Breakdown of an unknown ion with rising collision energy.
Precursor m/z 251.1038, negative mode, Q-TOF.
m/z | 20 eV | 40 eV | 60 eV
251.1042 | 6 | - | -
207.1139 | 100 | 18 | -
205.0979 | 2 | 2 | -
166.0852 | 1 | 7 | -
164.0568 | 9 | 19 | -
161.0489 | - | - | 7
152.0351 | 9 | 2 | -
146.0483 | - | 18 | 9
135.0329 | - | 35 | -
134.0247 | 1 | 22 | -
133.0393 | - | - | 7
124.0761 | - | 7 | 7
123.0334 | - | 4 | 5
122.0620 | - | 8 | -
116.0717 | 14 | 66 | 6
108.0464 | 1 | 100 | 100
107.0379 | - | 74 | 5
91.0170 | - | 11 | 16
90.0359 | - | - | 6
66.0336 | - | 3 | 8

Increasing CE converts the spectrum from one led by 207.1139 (C11H15N2O2-) to one led by 108.0464 (C6H6NO-).
{"adduct": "[M-H]-", "fragments": "207.1139 C11H15N2O2-, 146.0483 C8H6N2O-, 135.0329 C7H5NO2-, 134.0247 C7H4NO2-, 116.0717 C5H10NO2-, 108.0464 C6H6NO-, 107.0379 C6H5NO-", "formula": "C12H16N2O4", "smiles": "CCCN(CC(=O)O)C(=O)c1ccc(C)[nH]c1=O", "name": "2-[1-(6-methyl-2-oxo-1,2-dihydropyridin-3-yl)-N-propylformamido]acetic acid"}
